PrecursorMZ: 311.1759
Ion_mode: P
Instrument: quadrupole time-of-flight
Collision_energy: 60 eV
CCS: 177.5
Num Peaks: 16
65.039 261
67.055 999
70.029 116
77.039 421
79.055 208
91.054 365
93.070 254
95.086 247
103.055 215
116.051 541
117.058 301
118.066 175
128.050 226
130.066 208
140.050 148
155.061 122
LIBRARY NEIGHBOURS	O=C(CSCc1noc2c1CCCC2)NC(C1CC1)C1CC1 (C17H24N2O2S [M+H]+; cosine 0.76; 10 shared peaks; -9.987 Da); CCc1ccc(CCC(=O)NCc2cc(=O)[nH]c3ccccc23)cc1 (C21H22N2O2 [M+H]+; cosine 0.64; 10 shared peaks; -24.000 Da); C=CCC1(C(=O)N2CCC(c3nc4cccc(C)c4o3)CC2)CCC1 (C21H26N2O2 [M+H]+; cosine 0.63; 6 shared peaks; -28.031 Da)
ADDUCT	[M+H]+
NEUTRAL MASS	310.1681
CANDIDATE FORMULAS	C19H22N2O2 (+1.6 ppm), C12H27FN4S2 (+8.1 ppm), C17H21F3N2 (+9.5 ppm); 25 CHNOPSFCl formulas within 10 ppm
FORMULA	C19H22N2O2
FRAGMENTS	116.051 C8H6N+, 77.039 C6H5+, 67.055 C5H7+
DIAGNOSTIC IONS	91.054 = benzyl/tropylium; 77.039 = phenyl
SMILES	C=CCC1(C(=O)N2CCOC(c3cccc(C#N)c3)C2)CCC1
NAME	3-{4-[1-(prop-2-en-1-yl)cyclobutanecarbonyl]morpholin-2-yl}benzonitrile
